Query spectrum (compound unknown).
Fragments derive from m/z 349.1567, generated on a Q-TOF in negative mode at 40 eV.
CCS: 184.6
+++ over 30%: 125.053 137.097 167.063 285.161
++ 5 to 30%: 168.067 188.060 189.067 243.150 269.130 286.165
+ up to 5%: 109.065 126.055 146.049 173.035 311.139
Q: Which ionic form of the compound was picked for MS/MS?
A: [M-H]-
Q: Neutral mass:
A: 350.1642
Q: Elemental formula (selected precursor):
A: C18H22FN2O4-
Q: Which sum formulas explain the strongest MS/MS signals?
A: 285.161 C17H21N2O2-, 243.150 C15H19N2O-, 167.063 C8H8FN2O-, 137.097 C9H13O-, 125.053 C6H6FN2-
Q: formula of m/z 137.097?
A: C9H13O-
Q: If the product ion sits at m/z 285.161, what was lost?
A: CHFO2
Q: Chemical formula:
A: C18H23FN2O4
Q: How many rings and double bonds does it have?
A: 8
Q: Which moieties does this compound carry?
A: carboxylic acid; amide; benzene ring; aryl fluoride
Q: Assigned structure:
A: CC(=O)Nc1ccc(F)c(NC(=O)CC2(CC(=O)O)CCCCC2)c1
